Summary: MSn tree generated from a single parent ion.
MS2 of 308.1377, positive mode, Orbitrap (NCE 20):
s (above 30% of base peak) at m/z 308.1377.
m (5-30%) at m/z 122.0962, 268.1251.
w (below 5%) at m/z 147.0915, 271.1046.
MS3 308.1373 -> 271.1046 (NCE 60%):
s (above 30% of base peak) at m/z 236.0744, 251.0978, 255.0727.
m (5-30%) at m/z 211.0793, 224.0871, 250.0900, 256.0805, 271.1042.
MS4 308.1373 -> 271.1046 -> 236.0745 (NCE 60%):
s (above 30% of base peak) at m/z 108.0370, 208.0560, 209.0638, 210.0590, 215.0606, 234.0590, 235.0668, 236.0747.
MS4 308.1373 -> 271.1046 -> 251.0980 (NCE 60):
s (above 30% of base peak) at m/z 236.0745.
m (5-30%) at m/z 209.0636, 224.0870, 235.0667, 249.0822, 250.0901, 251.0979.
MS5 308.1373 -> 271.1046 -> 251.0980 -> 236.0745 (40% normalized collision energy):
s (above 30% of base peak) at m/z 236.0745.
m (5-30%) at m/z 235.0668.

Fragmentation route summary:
C16H17F3N3+ -(FH4N)-> C16H13F2N2+ -(CH4F)-> C15H9FN2+
C16H17F3N3+ -(FH4N)-> C16H13F2N2+ -(FH)-> C16H12FN2+ -(CH3)-> C15H9FN2+
{"adduct": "[M+H]+", "formula": "C16H16F3N3", "name": "1A-116", "smiles": "Cc1cc(C)cc(NC(N)=Nc2ccccc2C(F)(F)F)c1"}
